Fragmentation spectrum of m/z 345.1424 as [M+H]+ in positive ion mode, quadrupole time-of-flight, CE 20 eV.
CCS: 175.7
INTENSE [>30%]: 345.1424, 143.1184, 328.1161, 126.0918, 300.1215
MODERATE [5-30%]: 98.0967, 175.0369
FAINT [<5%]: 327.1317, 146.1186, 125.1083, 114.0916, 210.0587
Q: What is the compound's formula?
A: C16H19F3N2O3
Q: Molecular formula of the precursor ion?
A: C16H20F3N2O3+
Q: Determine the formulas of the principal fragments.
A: 328.1161 C16H17F3NO3+; 143.1184 C7H15N2O+; 126.0918 C7H12NO+
Q: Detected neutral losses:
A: H3N (ammonia) to 328.1161
Q: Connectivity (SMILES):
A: CC1CCC(C(N)=O)CN1C(=O)Cc1ccc(OC(F)(F)F)cc1
